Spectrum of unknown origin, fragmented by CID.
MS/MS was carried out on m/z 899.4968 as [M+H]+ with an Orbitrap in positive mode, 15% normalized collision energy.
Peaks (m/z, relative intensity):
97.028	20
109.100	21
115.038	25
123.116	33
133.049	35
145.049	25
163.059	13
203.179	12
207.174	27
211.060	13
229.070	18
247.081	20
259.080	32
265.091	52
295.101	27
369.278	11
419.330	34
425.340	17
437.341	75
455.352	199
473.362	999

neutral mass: 898.4926
precursor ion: C46H75O17+
fragments: 473.362 C30H49O4+; 455.352 C30H47O3+; 437.341 C30H45O2+; 419.330 C30H43O+; 133.049 C5H9O4+
formula: C46H74O17
rdbe: 10
class: Lipids and lipid-like molecules > Prenol lipids
np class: Terpenoids; Triterpenoids; Dammarane and Protostane triterpenoids
groups: alcohol; glycoside; steroid-type tetracycle
smiles: C1(OC2OC(CO)C(O)C(O)C2O)C(O)COC(OC2CCC3(C)C(CCC4(C)C3CCC3C5C6(CC34CO6)OCC(C=C(C)C)C5(C)O)C2(C)C)C1OC1OC(CO)C(O)C1O
name: Bacopasaponin C
reported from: Bacopa monnieri, Bacopa crenata
